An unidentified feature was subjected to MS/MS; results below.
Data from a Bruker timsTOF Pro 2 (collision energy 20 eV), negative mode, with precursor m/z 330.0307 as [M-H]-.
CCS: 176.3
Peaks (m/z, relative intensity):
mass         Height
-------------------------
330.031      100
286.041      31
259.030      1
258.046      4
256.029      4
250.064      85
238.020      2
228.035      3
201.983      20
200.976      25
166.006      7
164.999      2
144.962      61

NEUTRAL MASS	331.0378
PRECURSOR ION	C14H14Cl2NO4-
FRAGMENTS	286.041 C13H14Cl2NO2-; 258.046 C12H14Cl2NO-; 256.029 C12H12Cl2NO-; 250.064 C13H13ClNO2-; 201.983 C8H6Cl2NO-; 166.006 C8H5ClNO-; 144.962 C6H3Cl2-
NEUTRAL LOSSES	CO2 (carbon dioxide) to 286.041
FORMULA	C14H15Cl2NO4
RDBE	7
GROUPS	carboxylic acid; amide; benzene ring; aryl chloride
NAME	2-[1-(3,5-dichlorophenyl)-N-(oxan-4-yl)formamido]acetic acid
SMILES	O=C(O)CN(C(=O)c1cc(Cl)cc(Cl)c1)C1CCOCC1
